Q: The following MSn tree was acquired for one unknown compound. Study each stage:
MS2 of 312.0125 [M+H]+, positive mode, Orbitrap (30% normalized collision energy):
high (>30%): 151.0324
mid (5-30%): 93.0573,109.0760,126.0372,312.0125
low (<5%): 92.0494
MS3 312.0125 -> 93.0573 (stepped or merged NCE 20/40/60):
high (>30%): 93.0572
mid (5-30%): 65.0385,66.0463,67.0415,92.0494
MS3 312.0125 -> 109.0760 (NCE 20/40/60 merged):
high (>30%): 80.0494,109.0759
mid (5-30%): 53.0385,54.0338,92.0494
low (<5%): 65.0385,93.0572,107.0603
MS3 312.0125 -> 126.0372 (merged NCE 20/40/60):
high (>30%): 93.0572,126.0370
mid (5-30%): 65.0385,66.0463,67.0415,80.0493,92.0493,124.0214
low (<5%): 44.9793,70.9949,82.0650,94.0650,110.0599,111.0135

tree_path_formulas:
C13H12Cl2N3S+ -(C7H5Cl2N2S)-> C6H7N+
Question: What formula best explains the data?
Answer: C13H11Cl2N3S
Question: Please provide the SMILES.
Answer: SC(=NCc1cccnc1)Nc1ccc(Cl)c(Cl)c1
